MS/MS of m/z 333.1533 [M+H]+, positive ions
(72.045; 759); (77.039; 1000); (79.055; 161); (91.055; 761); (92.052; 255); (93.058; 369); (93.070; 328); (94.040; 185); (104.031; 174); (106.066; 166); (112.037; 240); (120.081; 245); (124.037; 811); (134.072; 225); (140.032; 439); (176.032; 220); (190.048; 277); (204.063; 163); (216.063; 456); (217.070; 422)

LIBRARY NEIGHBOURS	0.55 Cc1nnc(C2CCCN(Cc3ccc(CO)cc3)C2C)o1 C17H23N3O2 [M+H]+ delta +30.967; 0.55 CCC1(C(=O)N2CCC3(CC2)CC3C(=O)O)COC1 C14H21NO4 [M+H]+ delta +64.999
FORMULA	C14H19F3N4O2
GROUPS	amide, morpholine, trifluoromethyl
SMILES	CN(C)C(=O)c1ccc(N2CC(C(F)(F)F)OC(C)(C)C2)nn1
NAME	6-[2,2-dimethyl-6-(trifluoromethyl)morpholin-4-yl]-N,N-dimethylpyridazine-3-carboxamide
INSTRUMENT	Bruker timsTOF Pro 2
COLLISION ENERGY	60 eV
CCS	177.8
